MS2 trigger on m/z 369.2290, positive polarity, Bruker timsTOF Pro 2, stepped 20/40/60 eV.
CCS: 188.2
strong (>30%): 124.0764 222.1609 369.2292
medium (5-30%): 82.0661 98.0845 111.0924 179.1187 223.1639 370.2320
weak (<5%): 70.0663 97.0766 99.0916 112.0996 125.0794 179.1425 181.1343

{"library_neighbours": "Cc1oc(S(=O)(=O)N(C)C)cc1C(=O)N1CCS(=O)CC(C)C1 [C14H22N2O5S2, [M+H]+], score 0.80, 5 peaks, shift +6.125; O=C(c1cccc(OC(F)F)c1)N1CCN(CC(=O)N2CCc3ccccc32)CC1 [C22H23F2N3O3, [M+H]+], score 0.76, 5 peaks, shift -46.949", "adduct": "[M+H]+", "formula": "C21H28N4O2", "fragments": "222.1609 C12H20N3O+; 124.0764 C7H10NO+; 82.0661 C5H8N+", "groups": "amide, tertiary amine, benzene ring, piperazine", "smiles": "Cc1noc(C)c1CCN1CCN(CC(=O)N2CCc3ccccc32)CC1"}
